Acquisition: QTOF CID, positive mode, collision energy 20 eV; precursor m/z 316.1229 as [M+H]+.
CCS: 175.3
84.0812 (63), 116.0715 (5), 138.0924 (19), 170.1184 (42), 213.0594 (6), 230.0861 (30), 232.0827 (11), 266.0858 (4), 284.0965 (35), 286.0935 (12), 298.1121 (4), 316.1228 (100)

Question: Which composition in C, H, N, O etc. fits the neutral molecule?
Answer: C14H19ClFN3O2
Question: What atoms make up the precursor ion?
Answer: C14H20ClFN3O2+
Question: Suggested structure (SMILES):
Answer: COCCC(=O)N1CCC(Nc2ncc(Cl)cc2F)CC1
Question: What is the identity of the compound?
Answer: 1-{4-[(5-chloro-3-fluoropyridin-2-yl)amino]piperidin-1-yl}-3-methoxypropan-1-one
